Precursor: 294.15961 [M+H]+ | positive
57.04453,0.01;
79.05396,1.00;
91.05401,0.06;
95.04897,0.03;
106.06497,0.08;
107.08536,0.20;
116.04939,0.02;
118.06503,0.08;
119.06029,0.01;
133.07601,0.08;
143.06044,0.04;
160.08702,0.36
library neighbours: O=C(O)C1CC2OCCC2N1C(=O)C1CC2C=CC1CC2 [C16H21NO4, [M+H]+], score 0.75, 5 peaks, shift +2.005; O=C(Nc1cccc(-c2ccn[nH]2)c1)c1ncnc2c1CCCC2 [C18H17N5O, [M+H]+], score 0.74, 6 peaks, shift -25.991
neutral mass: 293.1528
formula: C18H19N3O
smiles: O=C(Nc1[nH]ncc1-c1ccccc1)C1CC2C=CC1CC2
instrument: Orbitrap ID-X
collision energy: NCE 60%
